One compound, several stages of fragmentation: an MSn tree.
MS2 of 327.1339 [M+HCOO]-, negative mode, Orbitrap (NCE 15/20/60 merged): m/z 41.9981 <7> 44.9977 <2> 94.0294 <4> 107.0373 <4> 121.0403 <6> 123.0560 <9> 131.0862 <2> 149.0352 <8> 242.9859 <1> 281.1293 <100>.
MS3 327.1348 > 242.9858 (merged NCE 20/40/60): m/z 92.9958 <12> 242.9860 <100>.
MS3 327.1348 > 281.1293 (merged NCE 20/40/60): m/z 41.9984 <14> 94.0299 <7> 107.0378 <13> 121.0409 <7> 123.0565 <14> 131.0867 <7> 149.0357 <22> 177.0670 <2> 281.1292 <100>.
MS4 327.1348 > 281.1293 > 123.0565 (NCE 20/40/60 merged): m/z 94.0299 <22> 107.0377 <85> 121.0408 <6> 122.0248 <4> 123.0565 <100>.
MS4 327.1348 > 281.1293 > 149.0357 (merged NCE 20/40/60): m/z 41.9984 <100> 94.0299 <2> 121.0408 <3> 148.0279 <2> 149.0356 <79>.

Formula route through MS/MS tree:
C18H19N2O4- -(CH2O2)-> C17H17N2O2- -(C11H10O)-> C6H7N2O-
C18H19N2O4- -(CH2O2)-> C17H17N2O2- -(C10H12)-> C7H5N2O2-
Composition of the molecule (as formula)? C17H18N2O2
Which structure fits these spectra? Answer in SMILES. CC1(c2ccccc2)CC1C(=O)NCc1cncc(O)c1
